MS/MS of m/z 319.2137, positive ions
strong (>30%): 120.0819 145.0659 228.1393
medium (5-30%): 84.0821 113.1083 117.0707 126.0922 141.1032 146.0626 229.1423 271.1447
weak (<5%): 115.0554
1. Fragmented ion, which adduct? [M+H]+
2. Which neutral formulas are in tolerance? C14H27FN4O3 (-0.9 ppm), C17H26N4O2 (+2.7 ppm), C17H34OS2 (+4.1 ppm), C12H26F4N4O (+6.8 ppm), C12H24F2N8 (-8.7 ppm); 14 CHNOPSFCl formulas within 10 ppm
3. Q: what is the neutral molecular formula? C17H26N4O2
4. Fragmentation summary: 228.1393 C15H18NO+, 145.0659 C10H9O+, 120.0819 C8H10N+
5. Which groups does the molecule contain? amide, secondary amine, urea, benzene ring, pyrrolidine
6. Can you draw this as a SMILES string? O=C(N)NC(CC(=O)N1CCCC1CNC)c1cccc(C)c1
7. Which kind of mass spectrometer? Bruker timsTOF Pro 2
8. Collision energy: 40 eV
9. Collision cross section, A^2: 180.1
